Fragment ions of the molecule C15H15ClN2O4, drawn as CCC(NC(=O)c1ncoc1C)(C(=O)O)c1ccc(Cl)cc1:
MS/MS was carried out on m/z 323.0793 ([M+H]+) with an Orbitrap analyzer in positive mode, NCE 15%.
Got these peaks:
57.0333 = 35% C3H5O+, 127.0499 = 100% C5H7N2O2+, 128.0338 = 14% C5H6NO3+, 141.0099 = 48% C7H6ClO+, 169.0413 = 37% C9H10ClO+, 197.0363 = 44% C10H10ClO2+, 244.9741 = 13%, 277.0741 = 12% C14H14ClN2O2+
